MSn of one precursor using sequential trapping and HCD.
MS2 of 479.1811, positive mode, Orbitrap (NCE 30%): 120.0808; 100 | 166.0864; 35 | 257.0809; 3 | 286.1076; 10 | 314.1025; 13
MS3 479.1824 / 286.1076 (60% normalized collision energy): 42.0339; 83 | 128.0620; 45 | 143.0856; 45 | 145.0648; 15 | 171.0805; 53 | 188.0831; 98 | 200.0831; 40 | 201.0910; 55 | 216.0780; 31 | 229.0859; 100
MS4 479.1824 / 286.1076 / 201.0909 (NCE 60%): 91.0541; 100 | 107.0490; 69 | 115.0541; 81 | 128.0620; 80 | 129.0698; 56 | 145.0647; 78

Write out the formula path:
C26H27N2O7+, minus C10H11NO3 gives C16H16NO4+, minus C3H3NO2 gives C13H13O2+
adduct: [M+H]+
formula: C26H26N2O7
class: Carboxylic acids and derivatives
smiles: O=C(COc1ccc2c3c(c(=O)oc2c1)CCCC3)NCC(=O)NC(Cc1ccccc1)C(=O)O
name: EiM07-17378
